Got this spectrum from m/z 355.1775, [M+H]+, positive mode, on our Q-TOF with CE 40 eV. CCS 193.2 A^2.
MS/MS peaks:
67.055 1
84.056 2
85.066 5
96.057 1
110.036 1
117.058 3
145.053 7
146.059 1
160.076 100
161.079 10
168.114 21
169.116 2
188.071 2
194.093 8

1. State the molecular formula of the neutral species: C19H22N4O3
2. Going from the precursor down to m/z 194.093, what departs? C10H11NO
3. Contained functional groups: amide, methoxy, benzene ring, indole, pyrazole
4. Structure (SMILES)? COc1ccc2[nH]cc(CC(=O)Nc3cnn(CC4CCCO4)c3)c2c1
